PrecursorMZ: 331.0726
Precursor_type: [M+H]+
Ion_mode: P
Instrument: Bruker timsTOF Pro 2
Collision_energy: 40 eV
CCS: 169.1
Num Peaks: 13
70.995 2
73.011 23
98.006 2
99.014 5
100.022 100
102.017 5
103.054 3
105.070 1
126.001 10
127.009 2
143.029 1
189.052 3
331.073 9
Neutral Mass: 330.0650
Precursor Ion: C14H14F3N2O2S+
Fragments: 126.001 C5H4NOS+; 100.022 C4H6NS+; 99.014 C4H5NS+
Formula: C14H13F3N2O2S
Rdbe: 8
Groups: amide; benzene ring; thiazole; trifluoromethyl
Name: 4-methyl-N-{2-[4-(trifluoromethoxy)phenyl]ethyl}-1,3-thiazole-5-carboxamide
Smiles: C(F)(F)(F)Oc1ccc(CCNC(=O)c2scnc2C)cc1
